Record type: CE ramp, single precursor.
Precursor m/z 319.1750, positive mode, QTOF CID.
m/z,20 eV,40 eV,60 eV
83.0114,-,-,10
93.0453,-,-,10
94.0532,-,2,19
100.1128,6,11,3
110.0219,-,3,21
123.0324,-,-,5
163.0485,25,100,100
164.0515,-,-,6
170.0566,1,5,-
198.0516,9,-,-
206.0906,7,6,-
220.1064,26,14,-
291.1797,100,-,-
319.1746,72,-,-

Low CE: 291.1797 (C13H22F3N4+) most intense. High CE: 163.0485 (C6H6F3N2+) most intense.
adduct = [M+H]+
formula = C14H21F3N4O
smiles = CC(C)CN1CCN(Cc2ccn(CC(F)(F)F)n2)CC1=O
